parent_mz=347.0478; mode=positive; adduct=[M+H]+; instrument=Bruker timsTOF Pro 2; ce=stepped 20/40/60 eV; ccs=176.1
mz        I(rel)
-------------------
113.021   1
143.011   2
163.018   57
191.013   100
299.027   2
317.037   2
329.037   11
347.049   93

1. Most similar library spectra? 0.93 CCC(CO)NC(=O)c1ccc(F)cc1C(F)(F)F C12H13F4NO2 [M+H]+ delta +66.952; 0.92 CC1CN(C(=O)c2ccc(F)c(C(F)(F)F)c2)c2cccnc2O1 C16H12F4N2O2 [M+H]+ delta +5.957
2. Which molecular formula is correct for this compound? C14H10F4N2O2S
3. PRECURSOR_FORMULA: C14H11F4N2O2S+
4. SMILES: C1Cc2nc(NC(=O)c3ccc(F)c(C(F)(F)F)c3)sc2CO1
